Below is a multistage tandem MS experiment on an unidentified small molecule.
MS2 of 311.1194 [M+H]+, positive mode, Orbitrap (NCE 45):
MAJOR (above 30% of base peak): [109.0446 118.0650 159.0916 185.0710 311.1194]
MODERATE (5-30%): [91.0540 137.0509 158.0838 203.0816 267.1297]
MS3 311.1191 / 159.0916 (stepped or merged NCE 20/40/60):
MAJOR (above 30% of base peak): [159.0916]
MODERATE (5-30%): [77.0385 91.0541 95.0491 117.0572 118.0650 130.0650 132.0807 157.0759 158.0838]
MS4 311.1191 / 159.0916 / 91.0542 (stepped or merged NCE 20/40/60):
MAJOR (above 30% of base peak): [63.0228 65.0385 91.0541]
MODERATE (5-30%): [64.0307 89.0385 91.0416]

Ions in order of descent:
C18H16FN2O2+, minus C8H5FO2 gives C10H11N2+, minus C3H4N2 gives C7H7+
What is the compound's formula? C18H15FN2O2. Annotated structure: Cc1c(F)cccc1OC(=O)c1cnn(-c2ccccc2)c1C.
